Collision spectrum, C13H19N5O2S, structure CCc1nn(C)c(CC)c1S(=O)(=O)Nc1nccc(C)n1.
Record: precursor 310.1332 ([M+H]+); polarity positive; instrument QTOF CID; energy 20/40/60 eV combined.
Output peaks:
{70.0649, 15}|{80.0491, 2}|{81.0444, 4} C4H5N2+|{83.0605, 5}|{95.0608, 2} C5H7N2+|{107.0609, 2} C6H7N2+|{108.0564, 3} C5H6N3+|{109.0761, 13} C6H9N2+|{110.0714, 5} C5H8N3+|{111.0918, 11} C6H11N2+|{121.0765, 3} C7H9N2+|{122.0844, 5} C7H10N2+|{123.0912, 4} C7H11N2+|{137.1076, 32} C8H13N2+|{139.1234, 100} C8H15N2+|{153.1026, 2}|{155.0639, 4} C7H11N2S+|{172.0181, 12}|{201.0700, 32} C8H13N2O2S+|{310.1340, 55} C13H20N5O2S+
Ion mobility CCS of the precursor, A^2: 170.6
